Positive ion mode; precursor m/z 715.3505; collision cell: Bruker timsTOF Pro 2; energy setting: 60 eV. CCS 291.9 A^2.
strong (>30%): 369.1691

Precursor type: [2M+Na]+. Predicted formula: C21H22N4O.
